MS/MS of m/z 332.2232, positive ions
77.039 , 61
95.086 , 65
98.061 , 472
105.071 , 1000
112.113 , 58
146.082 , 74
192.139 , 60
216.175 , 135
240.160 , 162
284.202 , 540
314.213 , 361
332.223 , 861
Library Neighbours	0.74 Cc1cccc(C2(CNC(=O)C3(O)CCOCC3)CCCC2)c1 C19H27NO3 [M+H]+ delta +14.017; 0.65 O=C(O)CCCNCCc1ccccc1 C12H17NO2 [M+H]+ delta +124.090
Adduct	[M+H]+
Neutral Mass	331.2147
Formula	C20H29NO3
Name	4-hydroxy-N-{[1-(2-methylphenyl)cyclohexyl]methyl}oxane-4-carboxamide
Smiles	C1CCCC(CNC(=O)C2(O)CCOCC2)(c2ccccc2C)C1
Instrument	Bruker timsTOF Pro 2
Collision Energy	stepped 20/40/60 eV
Ccs	176.1
